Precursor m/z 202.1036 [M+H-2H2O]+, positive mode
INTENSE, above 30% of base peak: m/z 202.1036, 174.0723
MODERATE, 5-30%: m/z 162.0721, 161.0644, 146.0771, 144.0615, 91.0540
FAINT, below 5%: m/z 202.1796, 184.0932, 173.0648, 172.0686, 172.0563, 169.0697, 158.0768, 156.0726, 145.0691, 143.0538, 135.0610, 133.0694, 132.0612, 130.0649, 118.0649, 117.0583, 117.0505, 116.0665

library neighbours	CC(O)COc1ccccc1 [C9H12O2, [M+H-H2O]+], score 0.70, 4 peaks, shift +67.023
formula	C11H16BNO4
neutral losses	C2H4 (ethylene) to 174.0723
groups	alcohol, primary amine, benzene ring
smiles	NCC1OB(O)c2c(OCCCO)cccc21
name	Epetraborole
instrument	Orbitrap ID-X
collision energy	stepped or merged NCE 20/45/60
